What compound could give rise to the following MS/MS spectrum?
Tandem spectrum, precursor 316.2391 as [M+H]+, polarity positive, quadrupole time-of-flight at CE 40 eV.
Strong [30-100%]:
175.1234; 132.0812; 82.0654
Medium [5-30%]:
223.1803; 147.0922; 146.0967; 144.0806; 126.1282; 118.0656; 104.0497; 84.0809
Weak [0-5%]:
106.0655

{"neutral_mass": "315.2311", "precursor_ion": "C19H30N3O+", "fragments": "175.1234 C11H15N2+; 132.0812 C9H10N+; 82.0654 C5H8N+", "formula": "C19H29N3O", "rdbe": "7", "groups": "amide, tertiary amine, aniline nitrogen, benzene ring, pyrrolidine", "smiles": "O=C(CN1CCC(Nc2ccccc2)C1)NCC1CCCCC1"}
